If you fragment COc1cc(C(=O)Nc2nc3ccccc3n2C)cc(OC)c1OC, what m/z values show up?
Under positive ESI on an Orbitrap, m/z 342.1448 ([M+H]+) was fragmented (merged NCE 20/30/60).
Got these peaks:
79.054 5
81.033 4
81.070 3
95.049 3
96.057 3
109.065 4 C7H9O+
122.036 4 C7H6O2+
124.052 6 C7H8O2+
139.075 9 C8H11O2+
152.047 14 C8H8O3+
167.070 7 C9H11O3+
174.066 5 C9H8N3O+
195.065 100 C10H11O4+
342.144 42 C18H20N3O4+
